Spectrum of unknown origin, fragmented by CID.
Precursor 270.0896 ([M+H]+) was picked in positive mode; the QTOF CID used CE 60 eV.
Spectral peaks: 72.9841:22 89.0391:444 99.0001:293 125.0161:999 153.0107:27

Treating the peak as [M+H]+ leaves a neutral of 270.0896 - 1.0073 = 269.0823 Da.
Accurate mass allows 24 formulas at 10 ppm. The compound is C13H16ClNO3 (+1.7 ppm, 6 rings plus double bonds).
Main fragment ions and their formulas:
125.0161 C7H6Cl+, loss of C6H11NO3; chlorobenzyl
89.0391 C7H5+, loss of C6H12ClNO3
This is 2-[1-(3-chloro-2-methylphenyl)-N-methylformamido]butanoic acid (C13H16ClNO3): CCC(C(=O)O)N(C)C(=O)c1cccc(Cl)c1C
